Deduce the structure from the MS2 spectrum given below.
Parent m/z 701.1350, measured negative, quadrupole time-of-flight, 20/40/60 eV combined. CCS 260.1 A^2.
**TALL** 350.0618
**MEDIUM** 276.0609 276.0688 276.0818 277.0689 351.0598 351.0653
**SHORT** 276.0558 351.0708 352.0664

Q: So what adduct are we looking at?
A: [2M-H]-
Q: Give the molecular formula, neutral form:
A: C17H18ClNO3S
Q: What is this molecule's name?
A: 4-chloro-3-{[(3S,4R)-3-(hydroxymethyl)-4-(thiophen-3-yl)pyrrolidin-1-yl]methyl}benzoic acid
Q: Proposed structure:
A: O=C(O)c1ccc(Cl)c(CN2CC(CO)C(c3ccsc3)C2)c1
